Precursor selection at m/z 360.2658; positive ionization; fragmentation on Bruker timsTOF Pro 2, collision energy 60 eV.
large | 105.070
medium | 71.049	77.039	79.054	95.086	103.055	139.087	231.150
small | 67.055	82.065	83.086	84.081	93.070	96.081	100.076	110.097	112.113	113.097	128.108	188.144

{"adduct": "[M+H]+", "formula": "C21H33N3O2", "smiles": "CCC1(CO)CCCN1C(=O)NCC1CCN(CCc2ccccc2)C1"}
